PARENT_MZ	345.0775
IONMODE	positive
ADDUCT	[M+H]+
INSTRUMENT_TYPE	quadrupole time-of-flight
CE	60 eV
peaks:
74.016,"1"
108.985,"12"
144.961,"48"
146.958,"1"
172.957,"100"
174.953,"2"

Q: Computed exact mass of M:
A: 344.0694
Q: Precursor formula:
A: C15H19Cl2N2O3+
Q: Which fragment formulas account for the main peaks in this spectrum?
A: 172.957 C7H3Cl2O+; 144.961 C6H3Cl2+; 108.985 C6H2Cl+
Q: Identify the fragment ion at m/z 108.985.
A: C6H2Cl+
Q: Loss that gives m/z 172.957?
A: C8H16N2O2
Q: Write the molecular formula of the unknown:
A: C15H18Cl2N2O3
Q: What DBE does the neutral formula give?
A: 7
Q: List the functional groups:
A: carboxylic acid; amide; tertiary amine; benzene ring; piperidine; aryl chloride
Q: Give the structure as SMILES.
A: CN(CC(=O)O)C1CCN(C(=O)c2c(Cl)cccc2Cl)CC1
